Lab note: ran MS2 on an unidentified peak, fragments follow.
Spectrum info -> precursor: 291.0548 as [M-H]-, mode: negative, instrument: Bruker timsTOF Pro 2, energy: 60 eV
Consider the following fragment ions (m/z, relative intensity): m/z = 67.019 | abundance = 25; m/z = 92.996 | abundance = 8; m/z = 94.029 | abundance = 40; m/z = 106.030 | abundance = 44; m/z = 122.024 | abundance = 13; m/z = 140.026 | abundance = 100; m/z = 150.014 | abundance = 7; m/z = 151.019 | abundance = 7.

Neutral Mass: 292.0615
Precursor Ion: C14H12ClN2O3-
Fragments: 140.026 C7H7ClN-; 106.030 C6H4NO-; 94.029 C5H4NO-
Formula: C14H13ClN2O3
Rdbe: 9
Groups: amide; benzene ring; furan; aryl chloride
Smiles: Cc1cc(Cl)ccc1NC(=O)CNC(=O)c1ccoc1
